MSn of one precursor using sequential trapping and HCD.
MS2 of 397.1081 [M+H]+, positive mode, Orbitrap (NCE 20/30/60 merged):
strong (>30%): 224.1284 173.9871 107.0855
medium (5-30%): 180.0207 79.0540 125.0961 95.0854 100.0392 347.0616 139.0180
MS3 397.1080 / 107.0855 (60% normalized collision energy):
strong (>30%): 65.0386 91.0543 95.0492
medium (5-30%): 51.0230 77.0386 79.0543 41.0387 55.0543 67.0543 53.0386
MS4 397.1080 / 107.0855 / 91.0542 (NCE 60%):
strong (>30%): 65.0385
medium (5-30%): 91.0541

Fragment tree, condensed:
C19H23Cl2N2O3+, minus C11H12Cl2N2O3 gives C8H11+, minus CH4 gives C7H7+
Formula	C19H22Cl2N2O3
Smiles	O=C(C1CC(=O)N(c2cc(Cl)cc(Cl)c2)C1)N1CC(C2CCOCC2)C1
